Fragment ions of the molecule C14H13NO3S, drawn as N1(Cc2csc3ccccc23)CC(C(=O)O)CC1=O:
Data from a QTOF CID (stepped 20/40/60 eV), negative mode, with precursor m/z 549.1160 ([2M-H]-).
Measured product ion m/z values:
peak	mass	RA	annotation
1	133.0101	2	C8H5S-
2	162.0356	9
3	162.0384	2	C9H8NS-
4	201.0379	2	C12H9OS-
5	274.0541	100	C14H12NO3S-
CCS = 222.9
